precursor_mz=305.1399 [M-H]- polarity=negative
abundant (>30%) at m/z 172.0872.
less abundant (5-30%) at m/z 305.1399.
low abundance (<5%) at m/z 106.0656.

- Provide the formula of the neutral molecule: C18H18N4O
- How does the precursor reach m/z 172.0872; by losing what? C8H7NO
- Which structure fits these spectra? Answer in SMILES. Cc1ccc(NC(=O)Nc2cc(C)nn2-c2ccccc2)cc1
- MS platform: Orbitrap ID-X
- Which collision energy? NCE 15
